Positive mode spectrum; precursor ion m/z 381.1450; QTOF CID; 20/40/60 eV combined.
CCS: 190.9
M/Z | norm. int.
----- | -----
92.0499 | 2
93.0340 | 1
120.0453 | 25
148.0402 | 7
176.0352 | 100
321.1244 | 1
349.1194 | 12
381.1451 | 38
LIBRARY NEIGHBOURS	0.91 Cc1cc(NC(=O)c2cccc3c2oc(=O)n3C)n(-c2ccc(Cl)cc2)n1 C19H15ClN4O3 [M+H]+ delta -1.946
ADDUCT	[M+H]+
CANDIDATE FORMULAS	C21H20N2O5 (+1.3 ppm), C14H17F5N6O (-1.8 ppm), C22H16N6O (-2.2 ppm), C18H24ClF3O3 (+2.9 ppm), C17H16N8O3 (+8.4 ppm); 128 CHNOPSFCl formulas within 10 ppm
FORMULA	C21H20N2O5
FRAGMENTS	349.1194 C20H17N2O4+, 176.0352 C9H6NO3+, 148.0402 C8H6NO2+, 120.0453 C7H6NO+
NEUTRAL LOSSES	CH4O (methanol) to 349.1194
SMILES	COC(=O)C1CN(C(=O)c2cccc3c2oc(=O)n3C)CC1c1ccccc1
